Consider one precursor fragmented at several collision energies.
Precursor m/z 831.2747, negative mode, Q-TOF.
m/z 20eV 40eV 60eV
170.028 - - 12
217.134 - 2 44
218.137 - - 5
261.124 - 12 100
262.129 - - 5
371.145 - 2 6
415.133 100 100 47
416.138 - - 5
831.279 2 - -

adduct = [2M-H]-
fragments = 261.124 C14H17N2O3-, 217.134 C13H17N2O-, 170.028 C7H8NO2S-
formula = C21H24N2O5S
smiles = Cc1cc(NC(=O)C2CCN(S(=O)(=O)Cc3ccccc3)CC2)ccc1C(=O)O
name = 2-methyl-4-(1-phenylmethanesulfonylpiperidine-4-amido)benzoic acid
